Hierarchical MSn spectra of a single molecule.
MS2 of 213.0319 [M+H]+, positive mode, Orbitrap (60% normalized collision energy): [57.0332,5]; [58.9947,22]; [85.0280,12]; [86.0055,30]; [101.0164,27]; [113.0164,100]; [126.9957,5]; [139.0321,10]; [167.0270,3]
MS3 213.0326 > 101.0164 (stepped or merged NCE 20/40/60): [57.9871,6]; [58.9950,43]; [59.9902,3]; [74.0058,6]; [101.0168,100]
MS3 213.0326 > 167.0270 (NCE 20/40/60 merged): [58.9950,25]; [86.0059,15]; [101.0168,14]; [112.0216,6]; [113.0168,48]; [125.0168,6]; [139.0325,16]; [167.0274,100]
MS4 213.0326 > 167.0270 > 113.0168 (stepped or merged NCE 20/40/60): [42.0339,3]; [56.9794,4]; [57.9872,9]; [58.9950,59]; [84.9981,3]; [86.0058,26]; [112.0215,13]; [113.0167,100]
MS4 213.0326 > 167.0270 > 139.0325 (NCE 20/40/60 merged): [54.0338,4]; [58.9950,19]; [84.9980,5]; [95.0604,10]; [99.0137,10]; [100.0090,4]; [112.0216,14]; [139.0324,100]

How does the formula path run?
C8H9N2O3S+ -(C5H4O3)-> C3H5N2S+
C8H9N2O3S+ -(CH2O2)-> C7H7N2OS+ -(C3H2O)-> C4H5N2S+
C8H9N2O3S+ -(CH2O2)-> C7H7N2OS+ -(CO)-> C6H7N2S+
{"formula": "C8H8N2O3S", "name": "5-oxo-1-(1,3-thiazol-2-yl)pyrrolidine-3-carboxylic Acid", "smiles": "O=C(O)C1CC(=O)N(c2nccs2)C1"}
